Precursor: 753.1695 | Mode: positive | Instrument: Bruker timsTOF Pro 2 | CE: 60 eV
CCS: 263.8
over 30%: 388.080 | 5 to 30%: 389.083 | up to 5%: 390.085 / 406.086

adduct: [2M+Na]+
neutral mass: 365.0897
formula: C18H17F2NO3S
